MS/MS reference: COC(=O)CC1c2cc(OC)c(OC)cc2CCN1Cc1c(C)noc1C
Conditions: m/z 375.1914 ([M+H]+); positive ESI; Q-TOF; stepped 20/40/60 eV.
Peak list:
68.050 → 511 [C4H6N+] / 110.061 → 999 [C6H8NO+] / 146.061 → 27 [C9H8NO+] / 148.077 → 34 [C9H10NO+] / 165.092 → 58 [C10H13O2+] / 174.062 → 43 / 175.066 → 37 / 176.073 → 71 [C10H10NO2+] / 177.082 → 79 / 189.090 → 63 [C12H13O2+] / 190.087 → 216 [C11H12NO2+] / 192.103 → 734 [C11H14NO2+] / 195.102 → 23 [C11H15O3+] / 232.097 → 95 [C13H14NO3+] / 234.113 → 35 [C13H16NO3+] / 264.124 → 321 [C14H18NO4+] / 266.139 → 586 [C14H20NO4+] / 301.155 → 274 [C17H21N2O3+] / 343.166 → 179 [C19H23N2O4+] / 375.192 → 761 [C20H27N2O5+]
